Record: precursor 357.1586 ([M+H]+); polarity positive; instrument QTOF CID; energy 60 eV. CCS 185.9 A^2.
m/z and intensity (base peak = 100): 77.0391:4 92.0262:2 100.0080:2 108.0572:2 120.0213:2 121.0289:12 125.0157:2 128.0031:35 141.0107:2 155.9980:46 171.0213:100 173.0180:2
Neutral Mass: 356.1503
Precursor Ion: C17H26ClN2O4+
Fragments: 171.0213 C8H8ClO2+; 155.9980 C7H5ClO2+; 128.0031 C6H5ClO+; 121.0289 C7H5O2+; 77.0391 C6H5+
Diagnostic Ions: 77.0391 = phenyl
Formula: C17H25ClN2O4
Rdbe: 6
Groups: amide; alcohol; methoxy; tertiary amine; benzene ring; piperidine; aryl chloride
Smiles: CCOc1c(Cl)cc(CN2CCCC(O)(CC(N)=O)C2)cc1OC
